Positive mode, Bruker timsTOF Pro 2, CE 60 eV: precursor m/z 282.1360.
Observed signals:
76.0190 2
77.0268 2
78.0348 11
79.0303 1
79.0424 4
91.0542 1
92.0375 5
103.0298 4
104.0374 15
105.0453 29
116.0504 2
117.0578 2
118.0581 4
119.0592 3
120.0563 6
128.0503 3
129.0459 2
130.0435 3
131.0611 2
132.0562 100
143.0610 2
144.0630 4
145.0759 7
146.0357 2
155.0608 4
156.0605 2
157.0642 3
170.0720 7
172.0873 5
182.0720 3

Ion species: [M+H]+. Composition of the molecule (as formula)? C15H15N5O. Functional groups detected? aniline nitrogen; nitrile; pyridine; pyrrolidine. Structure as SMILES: N#Cc1cnccc1N1CCC(c2nc(C3CC3)no2)C1.
